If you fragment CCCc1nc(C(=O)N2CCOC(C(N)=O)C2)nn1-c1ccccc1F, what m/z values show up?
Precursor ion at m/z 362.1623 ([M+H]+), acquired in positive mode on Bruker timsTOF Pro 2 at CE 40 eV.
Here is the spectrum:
BEGIN PEAKS
135.0356=12.1
163.0307=4.4
232.0886=100.0 [C12H11FN3O+]
250.0992=8.0
317.1415=10.2 [C16H18FN4O2+]
END PEAKS
